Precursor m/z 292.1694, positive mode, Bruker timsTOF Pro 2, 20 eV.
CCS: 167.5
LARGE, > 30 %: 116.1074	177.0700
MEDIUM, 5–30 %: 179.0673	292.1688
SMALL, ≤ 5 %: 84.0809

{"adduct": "[M+H]+", "formula": "C12H25N3O3S", "smiles": "CC1CN(S(=O)(=O)N2CCCCC2CN)C(C)CO1"}
